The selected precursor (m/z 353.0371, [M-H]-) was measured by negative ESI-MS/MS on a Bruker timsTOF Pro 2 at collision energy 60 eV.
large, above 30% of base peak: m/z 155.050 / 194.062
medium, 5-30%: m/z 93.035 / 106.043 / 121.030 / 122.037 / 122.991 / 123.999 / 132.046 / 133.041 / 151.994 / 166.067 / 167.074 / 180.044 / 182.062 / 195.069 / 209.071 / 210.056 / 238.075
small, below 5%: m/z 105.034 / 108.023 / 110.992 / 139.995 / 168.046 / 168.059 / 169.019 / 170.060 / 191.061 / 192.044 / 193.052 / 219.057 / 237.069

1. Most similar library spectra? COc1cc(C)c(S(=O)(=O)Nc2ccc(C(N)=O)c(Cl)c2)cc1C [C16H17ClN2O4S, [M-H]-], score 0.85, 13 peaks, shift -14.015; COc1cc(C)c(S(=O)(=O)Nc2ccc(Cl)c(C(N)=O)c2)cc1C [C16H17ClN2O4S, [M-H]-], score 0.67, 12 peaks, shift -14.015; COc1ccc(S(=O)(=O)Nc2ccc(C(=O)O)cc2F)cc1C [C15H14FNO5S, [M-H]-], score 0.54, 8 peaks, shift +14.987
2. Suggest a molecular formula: C15H15ClN2O4S
3. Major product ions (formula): 133.041 C7H5N2O-; 122.991 C6H3OS-
4. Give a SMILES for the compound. COc1ccc(S(=O)(=O)Nc2ccc(C(N)=O)c(Cl)c2)c(C)c1
